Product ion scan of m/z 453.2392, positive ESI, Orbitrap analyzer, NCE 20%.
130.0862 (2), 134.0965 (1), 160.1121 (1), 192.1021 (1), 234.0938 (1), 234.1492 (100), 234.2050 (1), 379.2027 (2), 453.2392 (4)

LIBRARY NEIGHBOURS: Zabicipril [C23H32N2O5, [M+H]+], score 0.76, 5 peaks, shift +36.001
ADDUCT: [M+H]+
FORMULA: C26H32N2O5
PRECURSOR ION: C26H33N2O5+
FRAGMENTS: 234.1492 C14H20NO2+
CLASS: Peptidomimetics / Peptoid-peptide hybrids
SMILES: CCOC(=O)C(CCc1ccccc1)NC(C)C(=O)N(CC(=O)O)C1Cc2ccccc2C1
NAME: Delapril
